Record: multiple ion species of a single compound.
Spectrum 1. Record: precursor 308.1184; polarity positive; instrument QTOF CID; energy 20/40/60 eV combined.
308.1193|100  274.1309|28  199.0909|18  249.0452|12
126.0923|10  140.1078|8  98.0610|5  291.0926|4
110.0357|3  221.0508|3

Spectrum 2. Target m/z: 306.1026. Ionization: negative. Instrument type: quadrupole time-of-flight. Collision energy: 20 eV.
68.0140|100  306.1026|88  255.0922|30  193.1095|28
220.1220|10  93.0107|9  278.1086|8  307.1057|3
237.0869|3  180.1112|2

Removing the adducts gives 307.1111 from 308.1184 as [M+H]+; 307.1099 from 306.1026 as [M-H]-.
Candidate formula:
C13H17N5O2S
Note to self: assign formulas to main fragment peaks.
from the [M+H]+ precursor, 291.0926 C13H15N4O2S+, 249.0452 C10H9N4O2S+, 140.1078 C8H14NO+, 126.0923 C7H12NO+, 98.0610 C5H8NO+
Give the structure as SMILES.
n1nc(NCC2CC(=O)N(CCC)C2)sc1-c1ccon1
